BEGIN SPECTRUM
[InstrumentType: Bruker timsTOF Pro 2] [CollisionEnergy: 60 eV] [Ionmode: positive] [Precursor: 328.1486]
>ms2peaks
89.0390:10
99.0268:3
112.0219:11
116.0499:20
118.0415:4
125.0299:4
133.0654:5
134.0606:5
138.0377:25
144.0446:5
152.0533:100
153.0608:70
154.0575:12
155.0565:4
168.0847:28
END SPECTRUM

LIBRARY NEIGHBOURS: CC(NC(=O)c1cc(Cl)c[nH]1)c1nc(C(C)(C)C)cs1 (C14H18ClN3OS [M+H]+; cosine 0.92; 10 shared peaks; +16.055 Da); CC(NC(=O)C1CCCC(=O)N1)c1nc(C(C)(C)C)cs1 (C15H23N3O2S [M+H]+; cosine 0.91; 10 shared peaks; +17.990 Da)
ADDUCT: [M+H]+
FORMULA: C18H21N3OS
SMILES: CC(NC(=O)c1cccc(CC#N)c1)c1nc(C(C)(C)C)cs1
